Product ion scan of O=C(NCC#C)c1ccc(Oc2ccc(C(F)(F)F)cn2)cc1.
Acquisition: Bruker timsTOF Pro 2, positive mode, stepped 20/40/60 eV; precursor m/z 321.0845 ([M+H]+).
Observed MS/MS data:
```text
	126.016, 43
	141.058, 115
	146.022, 125 "C6H3F3N+"
	169.053, 43
	190.047, 71
	210.053, 48 "C11H7F3N+"
	218.042, 89
	238.049, 739 "C12H7F3NO+"
	240.064, 91 "C12H9F3NO+"
	265.059, 67 "C13H8F3N2O+"
	266.044, 640 "C13H7F3NO2+"
	321.085, 1000 "C16H12F3N2O2+"
```
